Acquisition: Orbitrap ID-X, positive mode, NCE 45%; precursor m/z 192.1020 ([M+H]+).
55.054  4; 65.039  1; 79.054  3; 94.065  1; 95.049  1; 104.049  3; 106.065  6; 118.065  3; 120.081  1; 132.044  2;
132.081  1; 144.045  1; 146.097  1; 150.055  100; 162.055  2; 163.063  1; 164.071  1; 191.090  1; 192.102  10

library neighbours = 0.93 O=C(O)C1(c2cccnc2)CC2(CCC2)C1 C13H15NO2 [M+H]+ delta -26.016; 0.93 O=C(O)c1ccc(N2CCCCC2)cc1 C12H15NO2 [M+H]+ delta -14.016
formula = C11H13NO2
smiles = O=C(O)c1cccc(N2CCCC2)c1
